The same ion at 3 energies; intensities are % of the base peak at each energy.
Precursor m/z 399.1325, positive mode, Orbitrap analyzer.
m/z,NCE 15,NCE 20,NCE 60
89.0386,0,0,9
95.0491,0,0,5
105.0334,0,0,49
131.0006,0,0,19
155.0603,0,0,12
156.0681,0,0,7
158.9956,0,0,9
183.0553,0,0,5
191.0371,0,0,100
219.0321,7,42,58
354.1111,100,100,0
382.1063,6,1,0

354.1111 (C18H17ClN5O+) dominates at low energy and 191.0371 (C10H8ClN2+) at high energy.
{"adduct": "[M+H]+", "fragments": "354.1111 C18H17ClN5O+; 219.0321 C11H8ClN2O+; 191.0371 C10H8ClN2+; 155.0603 C10H7N2+; 105.0334 C7H5O+", "formula": "C19H19ClN6O2", "smiles": "Cn1ncc2c1CCN(C(=O)c1ccc(Cn3cc(Cl)cn3)cc1)C2C(N)=O"}
